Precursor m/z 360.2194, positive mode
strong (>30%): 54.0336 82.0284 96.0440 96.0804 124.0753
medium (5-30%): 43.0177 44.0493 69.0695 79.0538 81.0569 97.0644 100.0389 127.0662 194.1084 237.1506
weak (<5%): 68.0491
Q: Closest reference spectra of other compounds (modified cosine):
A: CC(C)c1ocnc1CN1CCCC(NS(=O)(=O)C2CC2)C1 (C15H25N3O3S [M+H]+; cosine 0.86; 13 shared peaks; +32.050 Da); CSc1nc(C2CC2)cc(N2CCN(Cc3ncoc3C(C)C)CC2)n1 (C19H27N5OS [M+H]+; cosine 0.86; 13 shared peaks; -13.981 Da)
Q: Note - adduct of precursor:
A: [M+H]+
Q: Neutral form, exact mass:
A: 359.2121
Q: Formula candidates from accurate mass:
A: C19H26FN5O (0.0 ppm), C11H30FN7O3S (+1.8 ppm), C21H30ClN3 (-2.0 ppm); 15 CHNOPSFCl formulas within 5 ppm
Q: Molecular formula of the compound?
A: C19H26FN5O
Q: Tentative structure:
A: CCc1ncnc(N2CC3CN(Cc4ncoc4C(C)C)CC3C2)c1F
Q: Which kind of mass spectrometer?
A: Orbitrap ID-X
Q: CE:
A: 60% (normalized)
